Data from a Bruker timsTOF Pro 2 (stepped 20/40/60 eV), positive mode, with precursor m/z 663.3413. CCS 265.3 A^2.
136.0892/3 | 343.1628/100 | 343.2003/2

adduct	[2M+Na]+
formula	C18H20N6
precursor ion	C36H40N12Na+
fragments	343.1628 C18H20N6Na+
rdbe	12
name	4-methyl-2-[3-(2-phenylethyl)-5H,6H,7H,8H-[1,2,4]triazolo[4,3-a]pyrazin-7-yl]pyrimidine
smiles	Cc1ccnc(N2CCn3c(CCc4ccccc4)nnc3C2)n1
